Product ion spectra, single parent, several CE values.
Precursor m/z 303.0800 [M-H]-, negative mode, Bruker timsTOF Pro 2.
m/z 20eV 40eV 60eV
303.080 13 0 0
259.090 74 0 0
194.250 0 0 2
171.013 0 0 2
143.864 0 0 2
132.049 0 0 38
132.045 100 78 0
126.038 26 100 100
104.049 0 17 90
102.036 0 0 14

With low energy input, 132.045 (C8H6NO-) is the prominent product ion; with high energy input, 126.038 (C6H8NS-) is.
Exercise: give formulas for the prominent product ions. 259.090 C14H15N2OS-, 132.045 C8H6NO-, 126.038 C6H8NS-, 104.049 C7H6N-, 102.036 C7H4N-. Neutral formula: C15H16N2O3S. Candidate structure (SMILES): CC(C)c1ncc(C(=O)Nc2ccc(CC(=O)O)cc2)s1. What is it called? 2-{4-[2-(propan-2-yl)-1,3-thiazole-5-amido]phenyl}acetic acid.
